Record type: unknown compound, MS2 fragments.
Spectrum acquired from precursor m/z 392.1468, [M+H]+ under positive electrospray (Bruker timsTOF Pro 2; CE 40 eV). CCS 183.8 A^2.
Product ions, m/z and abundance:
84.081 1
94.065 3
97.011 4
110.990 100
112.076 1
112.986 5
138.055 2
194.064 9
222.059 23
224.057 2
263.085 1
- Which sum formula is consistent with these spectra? C19H25N3O2S2
- Give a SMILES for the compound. CN(C)C(CNC(=O)C1CCCN(C(=O)c2cccs2)C1)c1cccs1
